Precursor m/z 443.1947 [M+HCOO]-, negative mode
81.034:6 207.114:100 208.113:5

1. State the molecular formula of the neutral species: C21H26N4O4
2. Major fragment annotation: 207.114 C11H15N2O2-; 81.034 C5H5O-
3. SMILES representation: CC(=O)Nc1ccc(CNC(=O)N2CCC(NC(=O)c3ccoc3C)CC2)cc1
4. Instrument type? Bruker timsTOF Pro 2
5. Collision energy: 40 eV
6. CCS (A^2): 203.5
